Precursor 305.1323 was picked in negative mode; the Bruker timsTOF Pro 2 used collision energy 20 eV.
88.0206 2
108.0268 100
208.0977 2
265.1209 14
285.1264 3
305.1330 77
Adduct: [M-H]-
Neutral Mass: 306.1391
Candidate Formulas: C13H20F2N2O4 (+1.5 ppm), C10H21F3N2O5 (-2.2 ppm), C14H16F2N6 (-2.9 ppm), C18H23ClO2 (+3.0 ppm), C13H21ClF2N4 (-8.8 ppm); 33 CHNOPSFCl formulas within 10 ppm
Formula: C13H20F2N2O4
Fragments: 285.1264 C13H18FN2O4-; 265.1209 C13H17N2O4-; 108.0268 C3H4F2NO-
Neutral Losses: FH (hydrogen fluoride) to 285.1264
Smiles: FC(F)(C(=O)NC)C1(O)CCN(C(=O)OCC2CC2)CC1
